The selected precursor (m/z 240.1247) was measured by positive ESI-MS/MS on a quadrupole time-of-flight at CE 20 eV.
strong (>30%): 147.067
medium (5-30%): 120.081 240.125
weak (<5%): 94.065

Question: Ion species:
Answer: [M+H]+
Question: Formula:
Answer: C13H13N5
Question: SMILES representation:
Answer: N#Cc1nccnc1NCCNc1ccccc1
